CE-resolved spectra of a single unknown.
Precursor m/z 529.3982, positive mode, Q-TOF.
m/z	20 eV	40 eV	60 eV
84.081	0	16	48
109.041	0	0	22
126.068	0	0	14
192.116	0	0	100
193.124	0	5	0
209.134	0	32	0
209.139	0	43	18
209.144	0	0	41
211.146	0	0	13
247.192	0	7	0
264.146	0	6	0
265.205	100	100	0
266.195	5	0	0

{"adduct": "[2M+H]+", "formula": "C14H24N4O", "smiles": "Cc1cc(C(=O)N2CCCC(N)C2)nn1C(C)(C)C"}
